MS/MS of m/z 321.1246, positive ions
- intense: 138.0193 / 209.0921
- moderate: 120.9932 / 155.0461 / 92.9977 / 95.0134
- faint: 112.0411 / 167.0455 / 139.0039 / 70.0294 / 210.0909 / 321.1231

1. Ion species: [M+H]+
2. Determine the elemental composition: C16H17FN2O4
3. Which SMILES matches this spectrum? CCC(CNC(=O)c1coc(C(N)=O)c1)Oc1cccc(F)c1
4. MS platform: Bruker timsTOF Pro 2
5. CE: stepped 20/40/60 eV
6. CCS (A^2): 247.8
